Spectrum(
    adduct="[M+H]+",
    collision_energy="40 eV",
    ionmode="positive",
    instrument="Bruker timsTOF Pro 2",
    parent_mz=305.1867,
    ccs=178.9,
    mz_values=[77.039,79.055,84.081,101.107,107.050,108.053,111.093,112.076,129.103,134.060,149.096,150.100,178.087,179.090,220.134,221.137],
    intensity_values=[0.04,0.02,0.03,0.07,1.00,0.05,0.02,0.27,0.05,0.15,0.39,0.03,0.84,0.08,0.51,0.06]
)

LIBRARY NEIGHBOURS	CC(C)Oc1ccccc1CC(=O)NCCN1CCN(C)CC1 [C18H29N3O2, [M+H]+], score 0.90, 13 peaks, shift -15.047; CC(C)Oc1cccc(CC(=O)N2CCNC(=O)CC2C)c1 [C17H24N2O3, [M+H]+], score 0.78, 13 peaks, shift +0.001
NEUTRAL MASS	304.1787
CANDIDATE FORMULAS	C17H24N2O3 (+2.4 ppm), C12H25ClN6O (+5.2 ppm), C11H25N6O2P (+5.8 ppm), C12H24F4N2O2 (+6.7 ppm); 15 CHNOPSFCl formulas within 10 ppm
FORMULA	C17H24N2O3
PRECURSOR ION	C17H25N2O3+
FRAGMENTS	220.134 C13H18NO2+; 178.087 C10H12NO2+; 149.096 C10H13O+; 134.060 C8H8NO+; 129.103 C6H13N2O+; 112.076 C6H10NO+; 107.050 C7H7O+; 101.107 C5H13N2+
DIAGNOSTIC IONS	77.039 = phenyl
RDBE	7
SMILES	CC(C)Oc1cccc(CC(=O)N2CCNC(=O)C2(C)C)c1
